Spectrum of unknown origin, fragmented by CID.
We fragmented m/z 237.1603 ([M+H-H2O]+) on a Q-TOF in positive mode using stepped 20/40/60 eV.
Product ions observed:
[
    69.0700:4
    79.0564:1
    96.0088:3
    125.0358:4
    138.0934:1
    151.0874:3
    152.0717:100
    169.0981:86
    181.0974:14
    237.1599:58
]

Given [M+H-H2O]+, one obtains M = 237.1603 + 17.0033 = 254.1636 Da.
At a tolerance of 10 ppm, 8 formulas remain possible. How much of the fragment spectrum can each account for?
C13H22N2O3 +2.1 ppm, 99%
C10H23FN2O4 -2.3 ppm, 5%
C8H23ClN6O +5.5 ppm, 98%
C7H23N6O2P +6.2 ppm, 96%
Candidate C13H22N2O3 preferred (+2.1 ppm, RDBE 4); candidates such as C8H23ClN6O achieve the same coverage only with more heteroatom kinds.
Reading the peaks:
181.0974 C9H13N2O2+, loss of butene (C4H8)
169.0981 C8H13N2O2+, loss of C5H8
152.0717 C8H10NO2+, loss of C5H11N
125.0358 C5H5N2O2+, loss of C8H16
69.0700 C5H9+, loss of C8H12N2O2
Assign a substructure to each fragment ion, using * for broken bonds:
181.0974 *CNC(=O)c1cc(C(C)(C)C)on1
169.0981 *NC(=O)c1cc(C(C)(C)C)on1
152.0717 *C(=O)c1cc(C(C)(C)C)on1
125.0358 *CNC(=O)c1cc(*)on1
Hence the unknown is CC(C)(CO)CNC(=O)c1cc(C(C)(C)C)on1, corresponding to C13H22N2O3.
